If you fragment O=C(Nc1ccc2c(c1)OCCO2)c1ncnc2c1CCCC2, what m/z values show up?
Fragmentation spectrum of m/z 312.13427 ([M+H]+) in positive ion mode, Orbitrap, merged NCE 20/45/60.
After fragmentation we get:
mz,intensity
79.05410,31
95.03645,3
106.06499,11
107.01264,5
133.07589,42
151.06269,5
161.07089,24
162.05489,5
163.05023,3
238.09772,7
294.12376,52
312.13419,100
